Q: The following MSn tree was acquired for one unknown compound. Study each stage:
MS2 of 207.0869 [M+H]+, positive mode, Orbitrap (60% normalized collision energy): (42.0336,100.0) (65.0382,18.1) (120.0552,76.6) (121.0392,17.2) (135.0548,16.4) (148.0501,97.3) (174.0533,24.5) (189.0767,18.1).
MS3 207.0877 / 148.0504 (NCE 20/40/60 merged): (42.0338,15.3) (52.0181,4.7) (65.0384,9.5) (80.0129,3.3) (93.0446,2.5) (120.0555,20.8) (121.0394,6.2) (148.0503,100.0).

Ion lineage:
C9H11N4O2+, minus C2H5NO gives C7H6N3O+
Q: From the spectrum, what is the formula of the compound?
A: C9H10N4O2
Q: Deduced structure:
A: Cn1cc(-c2nn(C)cc2C(=O)O)cn1
